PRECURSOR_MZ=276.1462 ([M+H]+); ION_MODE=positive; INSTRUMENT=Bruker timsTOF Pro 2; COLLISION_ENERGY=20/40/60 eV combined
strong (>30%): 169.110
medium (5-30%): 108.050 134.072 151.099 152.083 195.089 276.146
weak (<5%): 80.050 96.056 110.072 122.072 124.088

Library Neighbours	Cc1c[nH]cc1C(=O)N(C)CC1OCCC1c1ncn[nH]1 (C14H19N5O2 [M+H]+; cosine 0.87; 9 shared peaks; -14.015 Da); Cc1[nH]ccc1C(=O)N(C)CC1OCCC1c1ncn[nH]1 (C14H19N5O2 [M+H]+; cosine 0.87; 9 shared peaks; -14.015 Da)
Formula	C13H17N5O2
Fragments	195.089 C8H11N4O2+, 169.110 C7H13N4O+, 152.083 C7H10N3O+, 151.099 C7H11N4+, 134.072 C7H8N3+
Smiles	Cc1cc[nH]c1C(=O)NCC1CCC(c2ncn[nH]2)O1
